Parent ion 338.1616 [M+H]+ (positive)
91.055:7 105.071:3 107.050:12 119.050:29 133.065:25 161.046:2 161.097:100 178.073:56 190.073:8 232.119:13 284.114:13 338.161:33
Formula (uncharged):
C18H19N5O2
Which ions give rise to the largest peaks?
178.073 C7H8N5O+, 161.097 C11H13O+, 119.050 C8H7O+
Groups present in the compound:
amide; benzene ring; pyrimidine
Canonical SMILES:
n12nc(C(=O)NCc3ccccc3OC3CCC3)nc1nccc2C
Which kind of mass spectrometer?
Bruker timsTOF Pro 2
Which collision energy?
20 eV
Collision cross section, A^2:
184.2
